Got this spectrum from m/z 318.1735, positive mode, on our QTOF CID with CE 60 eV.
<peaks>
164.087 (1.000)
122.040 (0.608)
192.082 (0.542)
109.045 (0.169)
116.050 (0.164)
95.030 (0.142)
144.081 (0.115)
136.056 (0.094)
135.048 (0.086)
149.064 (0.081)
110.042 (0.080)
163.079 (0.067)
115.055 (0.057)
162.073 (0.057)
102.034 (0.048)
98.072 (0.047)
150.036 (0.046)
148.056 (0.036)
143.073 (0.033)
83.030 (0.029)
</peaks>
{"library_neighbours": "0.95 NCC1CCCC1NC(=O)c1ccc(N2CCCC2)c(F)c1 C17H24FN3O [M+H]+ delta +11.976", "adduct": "[M+H]+", "candidate_formulas": "C18H24ClN3 (+1.1 ppm), C15H25ClFN3O (-2.5 ppm), C16H20FN5O (+3.3 ppm), C8H24FN7O3S (+5.3 ppm), C13H24FN5OS (-7.4 ppm); 22 CHNOPSFCl formulas within 10 ppm", "formula": "C16H20FN5O", "fragments": "192.082 C11H11FNO+; 164.087 C10H11FN+; 144.081 C10H10N+; 136.056 C8H7FN+; 122.040 C7H5FN+; 116.050 C8H6N+; 109.045 C7H6F+; 95.030 C6H4F+", "smiles": "Cc1nnc(CNC(=O)c2ccc(N3CCCC3)c(F)c2)n1C", "name": "N-[(4,5-dimethyl-4H-1,2,4-triazol-3-yl)methyl]-3-fluoro-4-(pyrrolidin-1-yl)benzamide"}
